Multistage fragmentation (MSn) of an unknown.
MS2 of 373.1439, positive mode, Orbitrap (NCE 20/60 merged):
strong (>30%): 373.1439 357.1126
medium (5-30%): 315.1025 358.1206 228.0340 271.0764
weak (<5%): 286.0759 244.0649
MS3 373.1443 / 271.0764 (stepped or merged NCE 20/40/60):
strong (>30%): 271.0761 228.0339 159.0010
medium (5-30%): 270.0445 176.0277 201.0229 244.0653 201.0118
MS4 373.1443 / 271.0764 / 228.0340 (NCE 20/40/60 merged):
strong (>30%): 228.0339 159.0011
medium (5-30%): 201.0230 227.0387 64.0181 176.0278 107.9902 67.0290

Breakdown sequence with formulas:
C17H21N6O2S+, minus C5H10O2 gives C12H11N6S+, minus C2H5N gives C10H6N5S+
Precursor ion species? [M+H]+
Predicted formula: C17H20N6O2S
Suggested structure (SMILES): c12cc(C(C)(C)O)sc1c(N1CCOCC1)nc(-c1cnc(N)nc1)n2
